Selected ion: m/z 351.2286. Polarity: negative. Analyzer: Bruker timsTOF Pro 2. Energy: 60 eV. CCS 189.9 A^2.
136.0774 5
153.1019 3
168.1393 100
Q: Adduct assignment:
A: [M+HCOO]-
Q: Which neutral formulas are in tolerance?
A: C18H30N2O2 (-1.1 ppm), C11H30N8S (-3.3 ppm), C16H35O3P (-6.5 ppm); 9 CHNOPSFCl formulas within 10 ppm
Q: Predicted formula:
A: C18H30N2O2
Q: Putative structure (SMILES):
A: CC1CC(C(=O)NC2CCC(=O)NC2C2CC2)CC(C)(C)C1
